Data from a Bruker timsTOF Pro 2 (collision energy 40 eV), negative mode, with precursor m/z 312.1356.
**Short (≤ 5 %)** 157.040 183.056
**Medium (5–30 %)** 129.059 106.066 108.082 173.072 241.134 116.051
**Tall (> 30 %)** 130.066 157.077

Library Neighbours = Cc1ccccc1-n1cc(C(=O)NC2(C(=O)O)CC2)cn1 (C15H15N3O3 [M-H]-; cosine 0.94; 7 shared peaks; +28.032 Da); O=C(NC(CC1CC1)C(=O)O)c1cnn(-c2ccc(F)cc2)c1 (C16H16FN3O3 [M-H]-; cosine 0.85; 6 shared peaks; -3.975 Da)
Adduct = [M-H]-
Candidate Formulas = C17H19N3O3 (+0.8 ppm), C12H20ClN7O (+3.5 ppm), C15H24NO4P (-4.5 ppm), C12H28ClN3S2 (+5.0 ppm); 36 CHNOPSFCl formulas within 10 ppm
Formula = C17H19N3O3
Smiles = n1(-c2ccccc2C)cc(C(=O)NC(C)(C(=O)O)C2CC2)cn1
